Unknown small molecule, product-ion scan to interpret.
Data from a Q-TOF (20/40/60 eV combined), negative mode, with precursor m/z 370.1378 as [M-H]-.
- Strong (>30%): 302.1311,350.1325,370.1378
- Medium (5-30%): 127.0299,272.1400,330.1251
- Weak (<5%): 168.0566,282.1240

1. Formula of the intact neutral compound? C17H20F3N3O3
2. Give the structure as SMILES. COCC1(C)CCN(C(=O)c2ccc3c(c2)[nH]c(=O)n3CC(F)(F)F)C1
